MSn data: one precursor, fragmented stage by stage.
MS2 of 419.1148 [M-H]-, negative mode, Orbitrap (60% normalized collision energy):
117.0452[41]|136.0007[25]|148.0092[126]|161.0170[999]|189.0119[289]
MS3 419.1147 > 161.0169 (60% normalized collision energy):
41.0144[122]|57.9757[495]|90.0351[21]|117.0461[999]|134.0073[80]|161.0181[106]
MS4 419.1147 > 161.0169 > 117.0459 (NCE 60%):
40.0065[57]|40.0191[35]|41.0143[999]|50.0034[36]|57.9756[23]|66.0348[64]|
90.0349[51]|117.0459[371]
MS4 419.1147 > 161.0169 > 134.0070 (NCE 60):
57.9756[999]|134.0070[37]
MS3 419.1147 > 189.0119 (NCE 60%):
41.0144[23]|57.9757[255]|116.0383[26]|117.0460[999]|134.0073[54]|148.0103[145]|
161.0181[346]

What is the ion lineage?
C20H18F3N4OS- -(C12H13F3N2O)-> C8H5N2S- -(CS)-> C7H5N2-
C20H18F3N4OS- -(C12H13F3N2O)-> C8H5N2S- -(CHN)-> C7H4NS-
C20H18F3N4OS- -(C11H13F3N2)-> C9H5N2OS-
{"formula": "C20H19F3N4OS", "name": "2-[(2-oxo-2-{4-[3-(trifluoromethyl)phenyl]-1-piperazinyl}ethyl)sulfanyl]-1H-benzimidazole", "smiles": "O=C(CSc1nc2ccccc2[nH]1)N1CCN(c2cccc(C(F)(F)F)c2)CC1"}
